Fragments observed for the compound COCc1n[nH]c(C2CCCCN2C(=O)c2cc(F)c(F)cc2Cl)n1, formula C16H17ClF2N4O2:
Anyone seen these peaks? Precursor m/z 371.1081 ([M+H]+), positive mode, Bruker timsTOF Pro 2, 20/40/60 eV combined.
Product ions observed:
| m/z | rel. int. | ion |
|---|---|---|
| 371.109 | 59 | C16H18ClF2N4O2+ |
| 339.083 | 31 | C15H14ClF2N4O+ |
| 311.076 | 8 |  |
| 258.050 | 7 | C12H11ClF2NO+ |
| 174.977 | 100 | C7H2ClF2O+ |
| 164.106 | 12 |  |
| 148.087 | 11 | C8H10N3+ |
| 146.981 | 15 | C6H2ClF2+ |
| 136.096 | 5 |  |
| 135.093 | 3 |  |
| 84.081 | 6 | C5H10N+ |
